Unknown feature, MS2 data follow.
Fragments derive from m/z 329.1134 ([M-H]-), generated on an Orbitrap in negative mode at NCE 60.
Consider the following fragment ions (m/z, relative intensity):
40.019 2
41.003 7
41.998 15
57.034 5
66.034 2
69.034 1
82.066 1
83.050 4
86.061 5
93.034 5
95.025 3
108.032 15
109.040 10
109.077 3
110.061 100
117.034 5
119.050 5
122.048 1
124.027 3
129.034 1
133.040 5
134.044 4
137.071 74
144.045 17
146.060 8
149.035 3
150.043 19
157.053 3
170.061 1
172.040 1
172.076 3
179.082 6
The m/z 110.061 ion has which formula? C6H8NO-
Top-ranked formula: C17H18N2O5
Detected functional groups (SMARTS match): carboxylic acid, amide, benzene ring
Predicted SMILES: CCCc1nc(C(=O)N2CCOc3ccccc3C2C(=O)O)co1
